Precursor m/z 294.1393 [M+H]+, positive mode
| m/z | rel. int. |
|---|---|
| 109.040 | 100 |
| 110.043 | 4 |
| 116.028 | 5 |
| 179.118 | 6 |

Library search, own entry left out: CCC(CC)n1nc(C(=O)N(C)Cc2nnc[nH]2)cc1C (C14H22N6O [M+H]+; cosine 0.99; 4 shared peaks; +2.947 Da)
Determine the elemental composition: C13H19N5OS
Assigned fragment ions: 179.118 C10H15N2O+; 116.028 C3H6N3S+; 109.040 C5H5N2O+
Give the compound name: 5-methyl-N-(5-methyl-1,3,4-thiadiazol-2-yl)-1-(pentan-3-yl)-1H-pyrazole-3-carboxamide
Structure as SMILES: n1nc(NC(=O)c2cc(C)n(C(CC)CC)n2)sc1C
Which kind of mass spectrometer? Bruker timsTOF Pro 2
CE: 40 eV
Collision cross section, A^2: 171.1
